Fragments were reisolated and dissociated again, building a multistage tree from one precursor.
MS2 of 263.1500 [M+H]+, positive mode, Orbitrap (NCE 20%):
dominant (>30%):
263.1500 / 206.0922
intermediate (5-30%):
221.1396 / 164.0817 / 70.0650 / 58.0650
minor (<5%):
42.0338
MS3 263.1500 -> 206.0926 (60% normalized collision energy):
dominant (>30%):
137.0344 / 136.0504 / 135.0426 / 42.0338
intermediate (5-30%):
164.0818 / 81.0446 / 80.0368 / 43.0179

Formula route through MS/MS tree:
C13H19N4O2+ -(C3H7N)-> C10H12N3O2+
formula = C13H18N4O2
smiles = CCN(C(C)=O)c1ccc(NC(=O)NC2CC2)cn1
